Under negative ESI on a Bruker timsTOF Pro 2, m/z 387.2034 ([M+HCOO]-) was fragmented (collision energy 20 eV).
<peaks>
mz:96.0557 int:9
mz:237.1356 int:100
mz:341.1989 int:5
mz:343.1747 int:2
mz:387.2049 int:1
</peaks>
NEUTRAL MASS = 342.2056
FORMULA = C19H26N4O2
PRECURSOR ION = C20H27N4O4-
FRAGMENTS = 341.1989 C19H25N4O2-; 237.1356 C11H17N4O2-; 96.0557 C4H6N3-
SMILES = O=C(NCc1nccn1CCc1ccccc1)NC1CCCCC1O
